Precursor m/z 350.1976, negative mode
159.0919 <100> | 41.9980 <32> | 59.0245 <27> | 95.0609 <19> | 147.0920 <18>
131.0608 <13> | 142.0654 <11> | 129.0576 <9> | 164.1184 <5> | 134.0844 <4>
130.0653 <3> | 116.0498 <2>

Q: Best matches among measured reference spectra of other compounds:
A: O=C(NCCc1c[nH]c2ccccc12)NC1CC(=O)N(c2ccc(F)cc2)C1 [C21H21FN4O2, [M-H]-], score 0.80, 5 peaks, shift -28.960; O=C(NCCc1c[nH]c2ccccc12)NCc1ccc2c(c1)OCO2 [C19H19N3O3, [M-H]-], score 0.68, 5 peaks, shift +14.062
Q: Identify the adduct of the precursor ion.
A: [M-H]-
Q: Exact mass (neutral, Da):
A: 351.2059
Q: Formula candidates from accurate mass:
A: C15H25F4N5 (+0.8 ppm), C17H31F2NO2S (+1.5 ppm), C20H33NS2 (-1.6 ppm), C20H25N5O (-2.9 ppm), C12H27ClFN9 (-3.8 ppm); 13 CHNOPSFCl formulas within 5 ppm
Q: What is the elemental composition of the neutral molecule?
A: C20H25N5O
Q: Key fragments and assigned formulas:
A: 159.0919 C10H11N2-; 147.0920 C9H11N2-; 95.0609 C5H7N2-; 59.0245 CH3N2O-; 41.9980 CNO-
Q: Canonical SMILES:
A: Cc1n[nH]c(C)c1C1CCCN1C(=O)NCCc1c[nH]c2ccccc12
Q: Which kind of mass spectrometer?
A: Orbitrap ID-X
Q: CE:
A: 60% (normalized)
